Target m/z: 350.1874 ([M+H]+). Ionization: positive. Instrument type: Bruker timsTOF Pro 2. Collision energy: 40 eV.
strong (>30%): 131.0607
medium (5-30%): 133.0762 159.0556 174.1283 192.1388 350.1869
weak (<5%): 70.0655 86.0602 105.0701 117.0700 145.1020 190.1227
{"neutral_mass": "349.1790", "precursor_ion": "C21H24N3O2+", "fragments": "192.1388 C12H18NO+, 159.0556 C9H7N2O+, 131.0607 C8H7N2+", "formula": "C21H23N3O2", "rdbe": "12", "groups": "amide; alcohol; benzene ring; pyridine; piperidine", "smiles": "O=C(Cc1c[nH]c2ncccc12)N1CCC(c2ccccc2)C(CO)C1"}
